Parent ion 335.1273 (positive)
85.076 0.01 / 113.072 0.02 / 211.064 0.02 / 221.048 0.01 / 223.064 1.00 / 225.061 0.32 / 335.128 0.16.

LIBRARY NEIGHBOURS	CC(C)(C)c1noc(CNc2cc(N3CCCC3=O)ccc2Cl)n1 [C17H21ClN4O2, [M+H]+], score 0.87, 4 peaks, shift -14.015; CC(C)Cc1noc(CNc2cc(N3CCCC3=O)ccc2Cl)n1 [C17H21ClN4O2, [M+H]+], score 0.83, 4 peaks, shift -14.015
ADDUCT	[M+H]+
NEUTRAL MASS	334.1197
FORMULA	C16H19ClN4O2
FRAGMENTS	223.064 C11H12ClN2O+
SMILES	CCCc1noc(CNc2cc(N3CCCC3=O)ccc2Cl)n1
INSTRUMENT	Bruker timsTOF Pro 2
COLLISION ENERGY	20 eV
CCS	171.5
